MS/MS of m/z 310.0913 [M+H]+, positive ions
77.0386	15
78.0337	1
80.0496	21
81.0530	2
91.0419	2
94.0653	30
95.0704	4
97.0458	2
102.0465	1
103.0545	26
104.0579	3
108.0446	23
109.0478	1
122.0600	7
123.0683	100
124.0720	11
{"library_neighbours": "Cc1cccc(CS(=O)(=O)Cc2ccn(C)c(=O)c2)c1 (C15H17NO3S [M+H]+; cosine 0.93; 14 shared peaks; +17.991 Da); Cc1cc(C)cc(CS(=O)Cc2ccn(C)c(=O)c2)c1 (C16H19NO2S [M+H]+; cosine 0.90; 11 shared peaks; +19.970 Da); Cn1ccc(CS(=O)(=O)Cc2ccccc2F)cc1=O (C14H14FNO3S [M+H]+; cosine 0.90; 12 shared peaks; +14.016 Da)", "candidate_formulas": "C15H16FNO3S (+1.7 ppm), C10H11F4N5O2 (-2.8 ppm), C9H12N9O2P (-3.7 ppm), C12H14F3NO5 (+5.2 ppm), C15H13F2NO4 (+8.9 ppm); 46 CHNOPSFCl formulas within 10 ppm", "formula": "C15H16FNO3S", "fragments": "123.0683 C7H9NO+, 108.0446 C6H6NO+, 103.0545 C8H7+, 94.0653 C6H8N+, 80.0496 C5H6N+", "smiles": "c1cn(C)c(=O)cc1CS(=O)(=O)C(C)c1ccccc1F", "instrument": "Bruker timsTOF Pro 2", "collision_energy": "60 eV", "ccs": "170.1"}
